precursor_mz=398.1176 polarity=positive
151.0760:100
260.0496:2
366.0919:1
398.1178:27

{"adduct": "[M+H]+", "formula": "C20H19N3O4S", "fragments": "151.0760 C9H11O2+", "smiles": "COc1ccc(CNc2nc(-c3ccc4c(c3)NC(=O)CO4)cs2)cc1OC", "instrument": "Bruker timsTOF Pro 2", "collision_energy": "20 eV", "ccs": "187.2"}
